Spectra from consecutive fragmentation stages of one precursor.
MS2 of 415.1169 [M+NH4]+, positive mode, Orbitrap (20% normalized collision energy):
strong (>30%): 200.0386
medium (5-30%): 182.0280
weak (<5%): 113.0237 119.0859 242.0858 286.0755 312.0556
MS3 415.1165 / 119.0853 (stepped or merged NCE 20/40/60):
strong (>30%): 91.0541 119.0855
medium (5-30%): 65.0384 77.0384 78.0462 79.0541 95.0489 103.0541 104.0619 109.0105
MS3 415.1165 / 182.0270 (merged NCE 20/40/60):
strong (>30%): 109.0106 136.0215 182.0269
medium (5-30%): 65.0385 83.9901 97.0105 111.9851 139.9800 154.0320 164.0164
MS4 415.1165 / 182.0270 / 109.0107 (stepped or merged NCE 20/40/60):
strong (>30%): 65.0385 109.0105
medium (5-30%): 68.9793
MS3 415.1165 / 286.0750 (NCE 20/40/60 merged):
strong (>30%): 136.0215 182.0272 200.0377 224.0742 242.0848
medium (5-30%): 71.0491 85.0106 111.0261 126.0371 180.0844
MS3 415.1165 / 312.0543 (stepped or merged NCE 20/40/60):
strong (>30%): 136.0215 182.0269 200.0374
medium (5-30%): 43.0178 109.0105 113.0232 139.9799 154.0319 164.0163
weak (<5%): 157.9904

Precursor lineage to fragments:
C17H23N2O8S+, minus C9H15NO6 gives C8H8NO2S+, minus C2H3NO2 gives C6H5S+
C17H23N2O8S+, minus C5H7NO3 gives C12H16NO5S+
C17H23N2O8S+, minus C4H9NO2 gives C13H14NO6S+
1. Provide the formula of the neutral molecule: C17H19NO8S
2. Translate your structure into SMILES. C1CCOC1C1=C(C(=O)OCc2oc(=O)oc2C)N2C(=O)C(C(C)O)C2S1
3. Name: Faropenem daloxate
